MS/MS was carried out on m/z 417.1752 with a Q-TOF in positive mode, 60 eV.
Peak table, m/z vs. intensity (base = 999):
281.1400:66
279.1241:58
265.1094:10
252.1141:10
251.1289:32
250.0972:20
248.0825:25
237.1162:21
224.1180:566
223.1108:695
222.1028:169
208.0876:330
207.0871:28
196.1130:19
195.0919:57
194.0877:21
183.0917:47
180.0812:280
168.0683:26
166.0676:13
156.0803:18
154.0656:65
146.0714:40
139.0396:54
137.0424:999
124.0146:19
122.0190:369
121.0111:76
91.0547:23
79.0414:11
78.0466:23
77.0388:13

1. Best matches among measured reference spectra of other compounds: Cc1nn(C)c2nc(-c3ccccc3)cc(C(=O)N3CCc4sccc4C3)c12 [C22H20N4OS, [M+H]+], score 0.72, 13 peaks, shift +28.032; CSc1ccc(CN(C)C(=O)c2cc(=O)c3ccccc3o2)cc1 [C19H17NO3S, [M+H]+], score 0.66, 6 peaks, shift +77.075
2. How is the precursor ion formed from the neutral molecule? [M+H]+
3. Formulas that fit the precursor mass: C15H24F4N4O5 (-0.9 ppm), C24H24N4OS (+2.0 ppm), C12H26ClFN8O5 (-4.7 ppm), C25H27ClF2O (-9.4 ppm); 147 CHNOPSFCl formulas within 10 ppm
4. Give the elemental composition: C24H24N4OS
5. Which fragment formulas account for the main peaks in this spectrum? 224.1180 C14H14N3+; 222.1028 C14H12N3+; 208.0876 C13H10N3+; 137.0424 C8H9S+; 122.0190 C7H6S+
6. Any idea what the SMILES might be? CSc1ccc(CN(C)C(=O)c2cc(-c3ccccc3)nc3c2c(C)nn3C)cc1
